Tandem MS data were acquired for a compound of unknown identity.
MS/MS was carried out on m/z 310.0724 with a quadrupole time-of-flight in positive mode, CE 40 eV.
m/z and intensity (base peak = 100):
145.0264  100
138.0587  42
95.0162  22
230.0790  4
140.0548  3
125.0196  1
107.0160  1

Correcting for [M+H]+, the parent compound comes out at 310.0724 - 1.0073 = 309.0651 Da.
59 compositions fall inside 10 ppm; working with C12H14F3NO3S (+1.5 ppm; RDBE 5).
Breaking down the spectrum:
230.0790 C11H11F3NO+, loss of CH4O2S
145.0264 C7H4F3+, loss of C5H11NO3S
138.0587 C4H12NO2S+, loss of C8H3F3O
95.0162 C2H7O2S+, loss of C10H8F3NO
Structure: CN(CCS(C)(=O)=O)C(=O)Cc1cc(F)c(F)cc1F (C12H14F3NO3S).
